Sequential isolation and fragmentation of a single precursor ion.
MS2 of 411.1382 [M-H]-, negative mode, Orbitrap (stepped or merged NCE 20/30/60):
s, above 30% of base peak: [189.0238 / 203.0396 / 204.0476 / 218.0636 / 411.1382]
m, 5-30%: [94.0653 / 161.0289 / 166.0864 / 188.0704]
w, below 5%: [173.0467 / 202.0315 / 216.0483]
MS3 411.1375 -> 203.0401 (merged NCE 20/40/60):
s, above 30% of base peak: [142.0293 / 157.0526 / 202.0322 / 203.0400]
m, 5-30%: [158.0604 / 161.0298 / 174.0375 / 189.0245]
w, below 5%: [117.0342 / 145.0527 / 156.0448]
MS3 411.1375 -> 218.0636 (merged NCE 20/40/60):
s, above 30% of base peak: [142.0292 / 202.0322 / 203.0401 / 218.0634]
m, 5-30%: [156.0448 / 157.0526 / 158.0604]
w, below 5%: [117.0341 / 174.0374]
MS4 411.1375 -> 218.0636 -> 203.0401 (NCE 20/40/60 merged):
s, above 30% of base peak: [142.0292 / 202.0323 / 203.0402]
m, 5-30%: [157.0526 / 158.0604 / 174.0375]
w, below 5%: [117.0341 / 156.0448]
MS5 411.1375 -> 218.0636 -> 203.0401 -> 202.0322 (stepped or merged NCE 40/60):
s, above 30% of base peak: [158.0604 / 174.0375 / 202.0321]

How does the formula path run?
C22H23N2O4S- -(C11H14NO3)-> C11H9NOS-
C22H23N2O4S- -(C10H11NO3)-> C12H12NOS- -(CH3)-> C11H9NOS- -(H)-> C11H8NOS-
Q: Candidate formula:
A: C22H24N2O4S
Q: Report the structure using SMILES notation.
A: CCOC(=O)c1c(C)[nH]c(C(=O)CSc2cc(C)c3ccc(OC)cc3n2)c1C
